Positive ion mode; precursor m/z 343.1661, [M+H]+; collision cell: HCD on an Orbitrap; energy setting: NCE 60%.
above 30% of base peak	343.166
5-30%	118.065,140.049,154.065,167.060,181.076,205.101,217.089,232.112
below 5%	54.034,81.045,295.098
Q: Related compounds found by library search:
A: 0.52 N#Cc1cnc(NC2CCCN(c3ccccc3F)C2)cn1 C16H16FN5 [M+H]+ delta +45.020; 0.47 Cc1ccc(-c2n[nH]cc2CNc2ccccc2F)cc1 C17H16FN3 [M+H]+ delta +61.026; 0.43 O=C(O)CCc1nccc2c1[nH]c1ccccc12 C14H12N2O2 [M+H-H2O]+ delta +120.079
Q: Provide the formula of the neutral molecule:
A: C20H18N6
Q: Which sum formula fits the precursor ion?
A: C20H19N6+
Q: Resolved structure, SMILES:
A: Cc1ccc(-c2nc3c(N)nnc(N)c3nc2-c2ccc(C)cc2)cc1
